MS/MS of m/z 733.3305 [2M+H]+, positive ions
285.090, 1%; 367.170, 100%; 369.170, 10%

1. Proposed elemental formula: C18H26N2O4S
2. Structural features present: amide, sulfonamide, benzene ring, pyrrolidine
3. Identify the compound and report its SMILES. O=C(COc1ccc(S(=O)(=O)NC2CCCCC2)cc1)N1CCCC1
4. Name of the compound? N-cyclohexyl-4-[2-oxo-2-(pyrrolidin-1-yl)ethoxy]benzene-1-sulfonamide
5. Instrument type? Bruker timsTOF Pro 2
6. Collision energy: 20 eV
7. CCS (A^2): 276.6
